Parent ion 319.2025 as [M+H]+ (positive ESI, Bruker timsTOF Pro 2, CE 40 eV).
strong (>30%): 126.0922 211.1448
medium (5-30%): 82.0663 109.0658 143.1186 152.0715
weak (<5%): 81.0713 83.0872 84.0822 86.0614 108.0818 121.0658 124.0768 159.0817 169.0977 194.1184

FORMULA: C18H26N2O3
FRAGMENTS: 211.1448 C11H19N2O2+; 143.1186 C7H15N2O+; 126.0922 C7H12NO+; 109.0658 C7H9O+; 82.0663 C5H8N+
SMILES: Cc1cccc(OCCCC(=O)N2CCC(CC(N)=O)CC2)c1
